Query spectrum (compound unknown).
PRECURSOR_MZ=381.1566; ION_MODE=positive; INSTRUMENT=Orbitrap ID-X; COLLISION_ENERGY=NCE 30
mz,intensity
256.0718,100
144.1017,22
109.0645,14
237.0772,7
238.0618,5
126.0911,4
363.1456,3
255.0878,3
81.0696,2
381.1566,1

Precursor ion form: [M+H]+
Mass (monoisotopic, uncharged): 380.1485
What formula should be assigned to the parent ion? C20H21N4O4+
What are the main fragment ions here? 237.0772 C13H9N4O+, 144.1017 C7H14NO2+, 109.0645 C7H9O+
What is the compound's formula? C20H20N4O4
RDBE: 13
Q: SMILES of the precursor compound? c1(=O)cc(-c2ccccc2)nc2c(C(=O)NC3CCCCC3C(=O)O)c[nH]n12
